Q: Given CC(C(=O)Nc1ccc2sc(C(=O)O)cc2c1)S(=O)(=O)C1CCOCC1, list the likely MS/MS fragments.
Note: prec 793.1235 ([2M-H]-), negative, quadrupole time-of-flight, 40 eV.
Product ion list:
BIG PEAKS (over 30%): [352.0692]
MID-SIZE PEAKS (5 to 30%): [174.0014, 217.9917]
